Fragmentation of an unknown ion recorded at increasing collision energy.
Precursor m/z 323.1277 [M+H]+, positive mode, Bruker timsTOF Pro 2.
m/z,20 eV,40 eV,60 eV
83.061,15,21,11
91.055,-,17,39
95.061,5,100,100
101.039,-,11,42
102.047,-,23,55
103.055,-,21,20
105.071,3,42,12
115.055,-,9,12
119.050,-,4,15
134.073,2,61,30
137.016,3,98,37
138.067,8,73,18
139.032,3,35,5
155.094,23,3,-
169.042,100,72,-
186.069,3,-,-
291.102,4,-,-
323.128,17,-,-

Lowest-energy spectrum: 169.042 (C9H10ClO+) on top. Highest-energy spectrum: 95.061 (C5H7N2+) on top.
What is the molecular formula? C15H19ClN4O2
Inferred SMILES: c1cc(C(COC)NC(=O)NCc2ccnn2C)ccc1Cl
